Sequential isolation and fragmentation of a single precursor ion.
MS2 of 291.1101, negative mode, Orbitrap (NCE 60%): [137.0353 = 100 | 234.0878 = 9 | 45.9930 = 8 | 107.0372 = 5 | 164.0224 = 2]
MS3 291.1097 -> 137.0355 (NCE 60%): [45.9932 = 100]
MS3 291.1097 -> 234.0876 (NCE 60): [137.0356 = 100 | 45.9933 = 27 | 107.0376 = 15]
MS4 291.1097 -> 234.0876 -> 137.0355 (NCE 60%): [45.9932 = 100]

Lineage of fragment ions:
C13H15N4O4- -(C7H10N2O2)-> C6H5N2O2-
C13H15N4O4- -(C2H3NO)-> C11H12N3O3- -(C5H7NO)-> C6H5N2O2-
Which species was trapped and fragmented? [M-H]-
Empirical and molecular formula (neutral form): C13H16N4O4
Elucidated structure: NCC(=O)N1CCCC1C(=O)Nc1ccc([N+](=O)[O-])cc1
